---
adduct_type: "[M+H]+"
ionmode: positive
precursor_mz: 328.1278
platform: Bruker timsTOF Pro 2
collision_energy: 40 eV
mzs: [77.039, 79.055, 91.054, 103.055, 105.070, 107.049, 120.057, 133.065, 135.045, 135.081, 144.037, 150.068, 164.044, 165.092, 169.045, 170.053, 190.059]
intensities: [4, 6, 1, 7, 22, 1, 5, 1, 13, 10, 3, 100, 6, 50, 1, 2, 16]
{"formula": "C15H16F3N3O2", "smiles": "COc1ccc(OC)c(C(C)Nc2nccc(C(F)(F)F)n2)c1"}
